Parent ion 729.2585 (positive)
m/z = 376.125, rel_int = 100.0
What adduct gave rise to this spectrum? [2M+Na]+. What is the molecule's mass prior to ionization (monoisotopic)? 353.1351. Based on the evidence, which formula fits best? C17H18F3N3O2. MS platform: Bruker timsTOF Pro 2. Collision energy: 40 eV. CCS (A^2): 254.1.
